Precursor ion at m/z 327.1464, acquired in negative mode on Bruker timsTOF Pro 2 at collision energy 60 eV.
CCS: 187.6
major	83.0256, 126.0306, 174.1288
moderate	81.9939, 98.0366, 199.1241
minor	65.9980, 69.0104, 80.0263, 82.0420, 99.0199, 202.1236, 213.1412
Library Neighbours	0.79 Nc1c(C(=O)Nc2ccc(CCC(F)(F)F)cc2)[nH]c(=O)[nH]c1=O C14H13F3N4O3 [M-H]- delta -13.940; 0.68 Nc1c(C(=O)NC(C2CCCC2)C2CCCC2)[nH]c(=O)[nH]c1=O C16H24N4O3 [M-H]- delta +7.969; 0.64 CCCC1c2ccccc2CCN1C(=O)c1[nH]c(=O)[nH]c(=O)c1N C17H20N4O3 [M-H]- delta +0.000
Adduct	[M-H]-
Neutral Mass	328.1535
Candidate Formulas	C17H20N4O3 (+0.4 ppm), C11H26Cl2N6O (-2.6 ppm), C13H24F3N2O2P (+2.8 ppm); 44 CHNOPSFCl formulas within 10 ppm
Formula	C17H20N4O3
Fragments	174.1288 C12H16N-; 126.0306 C4H4N3O2-; 98.0366 C3H4N3O-; 83.0256 C3H3N2O-; 82.0420 C3H4N3-
Groups	amide, benzene ring, pyrimidine
Name	5-amino-N-(3-cyclohexylphenyl)-2,6-dioxo-1,2,3,6-tetrahydropyrimidine-4-carboxamide
Smiles	Nc1c(C(=O)Nc2cccc(C3CCCCC3)c2)[nH]c(=O)[nH]c1=O
